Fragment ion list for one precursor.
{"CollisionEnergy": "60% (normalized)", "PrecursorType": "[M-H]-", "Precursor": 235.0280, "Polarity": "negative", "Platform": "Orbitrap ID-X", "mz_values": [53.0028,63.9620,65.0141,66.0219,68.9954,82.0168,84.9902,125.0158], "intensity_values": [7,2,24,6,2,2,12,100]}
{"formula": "C11H9ClN2O2", "smiles": "O=C(O)c1cnn(Cc2ccc(Cl)cc2)c1"}
